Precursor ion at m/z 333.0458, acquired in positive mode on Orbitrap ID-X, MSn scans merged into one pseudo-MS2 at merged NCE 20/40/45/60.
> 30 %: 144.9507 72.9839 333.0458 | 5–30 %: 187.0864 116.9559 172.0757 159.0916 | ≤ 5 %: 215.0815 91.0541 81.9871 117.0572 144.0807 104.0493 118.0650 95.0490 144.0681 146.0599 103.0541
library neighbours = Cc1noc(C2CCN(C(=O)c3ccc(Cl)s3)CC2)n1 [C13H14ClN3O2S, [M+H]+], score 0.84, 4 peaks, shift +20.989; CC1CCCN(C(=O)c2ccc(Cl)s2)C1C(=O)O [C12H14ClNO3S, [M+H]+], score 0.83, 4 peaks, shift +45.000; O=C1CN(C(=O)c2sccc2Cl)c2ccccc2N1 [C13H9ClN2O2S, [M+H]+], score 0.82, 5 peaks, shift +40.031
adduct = [M+H]+
neutral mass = 332.0386
candidate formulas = C16H13ClN2O2S (-0.3 ppm), C14H9FN4O3S (+1.8 ppm), C9H4F4N8O2 (-2.4 ppm), C17H5F5N2 (+3.7 ppm); 52 CHNOPSFCl formulas within 5 ppm
formula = C16H13ClN2O2S
precursor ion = C16H14ClN2O2S+
fragments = 187.0864 C11H11N2O+, 144.9507 C5H2ClOS+, 116.9559 C4H2ClS+
smiles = Cc1coc(-c2cc(NC(=O)c3ccc(Cl)s3)ccc2C)n1
